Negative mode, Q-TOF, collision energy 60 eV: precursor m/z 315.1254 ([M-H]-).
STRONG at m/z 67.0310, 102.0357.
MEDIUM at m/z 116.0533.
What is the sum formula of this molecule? C19H16N4O
Which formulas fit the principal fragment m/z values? 102.0357 C7H4N-; 67.0310 C3H3N2-
Moieties: amide, nitrile, benzene ring, pyrazole
Putative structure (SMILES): N#Cc1ccc(C(=O)NCc2ccc(Cn3cccn3)cc2)cc1
